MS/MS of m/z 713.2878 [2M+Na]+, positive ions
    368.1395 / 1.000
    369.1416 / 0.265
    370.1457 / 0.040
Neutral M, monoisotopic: 345.1489. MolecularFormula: C18H20FN3O3. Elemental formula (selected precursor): C36H40F2N6NaO6+. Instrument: Bruker timsTOF Pro 2. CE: 60 eV. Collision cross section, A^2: 272.1.
